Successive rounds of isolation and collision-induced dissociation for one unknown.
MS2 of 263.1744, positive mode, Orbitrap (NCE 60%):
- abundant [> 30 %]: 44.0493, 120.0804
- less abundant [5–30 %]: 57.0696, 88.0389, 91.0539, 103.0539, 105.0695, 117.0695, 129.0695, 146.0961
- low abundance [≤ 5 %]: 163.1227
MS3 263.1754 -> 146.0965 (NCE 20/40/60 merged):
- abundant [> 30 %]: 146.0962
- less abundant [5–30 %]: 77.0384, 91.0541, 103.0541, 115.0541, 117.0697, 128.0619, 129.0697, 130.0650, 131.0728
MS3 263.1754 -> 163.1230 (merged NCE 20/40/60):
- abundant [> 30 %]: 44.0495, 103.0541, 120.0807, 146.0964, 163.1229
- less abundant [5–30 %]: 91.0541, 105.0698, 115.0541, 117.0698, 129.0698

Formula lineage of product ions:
C15H23N2O2+ -(C5H11NO2)-> C10H12N+
C15H23N2O2+ -(C5H8O2)-> C10H15N2+
- What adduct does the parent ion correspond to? [M+H]+
- Empirical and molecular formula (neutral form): C15H22N2O2
- Record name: tert-Butyl 2-phenylpiperazine-1-carboxylate
- Assigned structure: CC(C)(C)OC(=O)N1CCNCC1c1ccccc1
